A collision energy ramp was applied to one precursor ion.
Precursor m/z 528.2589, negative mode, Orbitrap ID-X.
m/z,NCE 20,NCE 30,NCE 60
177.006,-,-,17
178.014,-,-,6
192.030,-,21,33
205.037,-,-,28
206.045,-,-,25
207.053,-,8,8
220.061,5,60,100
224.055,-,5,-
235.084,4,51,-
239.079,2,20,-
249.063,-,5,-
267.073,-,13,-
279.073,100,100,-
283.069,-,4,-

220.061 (C11H10NO4-) becomes the base peak at high energy, while 279.073 (C13H13NO6-) holds that role at low energy.
Adduct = [M-H]-
Formula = C29H39NO8
Class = Carboxylic acids and derivatives / Amino acids, peptides, and analogues
Smiles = C(C)(=CCCC(C)=CCOc1c(OC)cc2c(c1O)CN(C(CCC(=O)O)C(=O)O)C2=O)CCC=C(C)C
